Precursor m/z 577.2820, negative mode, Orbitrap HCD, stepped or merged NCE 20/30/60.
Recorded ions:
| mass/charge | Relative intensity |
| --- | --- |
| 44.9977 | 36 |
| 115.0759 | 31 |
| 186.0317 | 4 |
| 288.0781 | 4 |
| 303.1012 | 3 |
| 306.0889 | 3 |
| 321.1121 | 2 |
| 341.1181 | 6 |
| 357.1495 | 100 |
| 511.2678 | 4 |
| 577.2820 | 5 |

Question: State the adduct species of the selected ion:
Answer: [M+HCOO]-
Question: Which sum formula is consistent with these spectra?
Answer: C30H41FO7
Question: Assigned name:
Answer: Triamcinolone hexacetonide
Question: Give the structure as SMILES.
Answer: CC(C)(C)CC(=O)OCC(=O)C12OC(C)(C)OC1CC1C3CCC4=CC(=O)C=CC4(C)C3(F)C(O)CC12C
